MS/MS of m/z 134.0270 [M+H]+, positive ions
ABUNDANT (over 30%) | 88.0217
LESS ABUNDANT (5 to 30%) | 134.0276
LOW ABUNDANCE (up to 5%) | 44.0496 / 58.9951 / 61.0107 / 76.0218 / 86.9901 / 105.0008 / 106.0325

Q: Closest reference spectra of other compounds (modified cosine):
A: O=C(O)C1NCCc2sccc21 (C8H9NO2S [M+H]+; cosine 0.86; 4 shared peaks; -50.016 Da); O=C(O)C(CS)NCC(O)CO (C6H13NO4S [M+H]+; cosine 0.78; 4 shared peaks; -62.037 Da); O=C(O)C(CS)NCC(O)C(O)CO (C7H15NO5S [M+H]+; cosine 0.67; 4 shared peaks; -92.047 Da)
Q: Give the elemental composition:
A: C4H7NO2S
Q: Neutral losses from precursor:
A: CH2O2 (formic acid (or H2O + CO)) to 88.0217; C2H5NO2 (glycine) to 58.9951
Q: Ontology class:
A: Organic acids and derivatives > Carboxylic acids and derivatives
Q: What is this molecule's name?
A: Timonacic
Q: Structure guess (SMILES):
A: C(=O)(O)C1CSCN1
Q: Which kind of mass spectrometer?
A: Orbitrap ID-X
Q: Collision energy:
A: NCE 20
